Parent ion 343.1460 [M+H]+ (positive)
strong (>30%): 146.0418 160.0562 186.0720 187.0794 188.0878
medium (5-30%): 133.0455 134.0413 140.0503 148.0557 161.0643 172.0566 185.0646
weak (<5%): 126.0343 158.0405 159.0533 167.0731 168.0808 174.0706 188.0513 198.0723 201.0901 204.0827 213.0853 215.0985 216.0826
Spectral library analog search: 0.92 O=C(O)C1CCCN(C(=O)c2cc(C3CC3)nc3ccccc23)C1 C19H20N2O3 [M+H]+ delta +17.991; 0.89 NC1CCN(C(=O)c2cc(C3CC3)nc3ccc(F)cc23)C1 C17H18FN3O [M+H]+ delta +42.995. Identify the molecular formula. C19H19FN2O3. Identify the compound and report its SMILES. O=C(O)C1CCCN(C(=O)c2cc(C3CC3)nc3ccc(F)cc23)C1. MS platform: Bruker timsTOF Pro 2. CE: 60 eV. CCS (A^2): 179.3.
